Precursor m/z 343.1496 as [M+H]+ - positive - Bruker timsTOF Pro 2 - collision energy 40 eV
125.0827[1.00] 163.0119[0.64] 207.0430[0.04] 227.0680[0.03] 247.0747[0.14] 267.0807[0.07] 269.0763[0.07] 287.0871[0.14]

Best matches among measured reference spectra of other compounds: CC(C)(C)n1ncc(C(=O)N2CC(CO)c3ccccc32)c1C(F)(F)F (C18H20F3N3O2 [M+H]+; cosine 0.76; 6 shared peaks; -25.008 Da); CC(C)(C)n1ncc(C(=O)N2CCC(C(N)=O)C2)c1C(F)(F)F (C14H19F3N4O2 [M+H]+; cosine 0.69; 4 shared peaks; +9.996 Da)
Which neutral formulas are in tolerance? C14H17F3N6O (+2.1 ppm), C27H18 (+4.3 ppm), C24H22S (-5.5 ppm); 63 CHNOPSFCl formulas within 10 ppm
So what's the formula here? C14H17F3N6O
Product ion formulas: 287.0871 C10H10F3N6O+, 267.0807 C10H9F2N6O+, 247.0747 C10H8FN6O+, 163.0119 C5H2F3N2O+, 125.0827 C5H9N4+
Neutral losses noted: C4H8 (butene) to 287.0871
Functional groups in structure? amide; pyrazole; trifluoromethyl
Resolved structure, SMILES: n1(C(C)(C)C)ncc(C(=O)Nc2nncn2C2CC2)c1C(F)(F)F
